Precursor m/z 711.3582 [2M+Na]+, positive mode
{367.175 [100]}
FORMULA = C18H24N4O3
INSTRUMENT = Bruker timsTOF Pro 2
COLLISION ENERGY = 60 eV
CCS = 256.6
